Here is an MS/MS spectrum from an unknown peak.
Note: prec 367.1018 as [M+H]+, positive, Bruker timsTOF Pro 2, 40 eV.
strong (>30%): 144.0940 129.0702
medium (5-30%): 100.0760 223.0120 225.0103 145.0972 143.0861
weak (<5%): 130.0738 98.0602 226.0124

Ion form [M+H]+; neutral M computed as 367.1018 - 1.0073 = 366.0945.
Elemental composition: C17H23BrN2O2, +0.6 ppm, RDBE 7.
Identify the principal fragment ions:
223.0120 C11H12Br+, loss of C6H12N2O2
144.0940 C11H12+, loss of C6H12BrN2O2
143.0861 C11H11+, loss of C6H13BrN2O2
129.0702 C10H9+, loss of C7H15BrN2O2
100.0760 C5H10NO+, loss of C12H14BrNO
Interpreted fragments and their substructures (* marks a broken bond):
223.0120 *C1CCCCc2cc(Br)ccc21
144.0940 *c1ccc2c(c1)CCCCC2*
143.0861 *c1ccc2c(c1)CCCCC2*
100.0760 *C1(N)CCOCC1
These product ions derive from NC1(C(=O)NC2CCCCc3cc(Br)ccc32)CCOCC1, molecular formula C17H23BrN2O2.
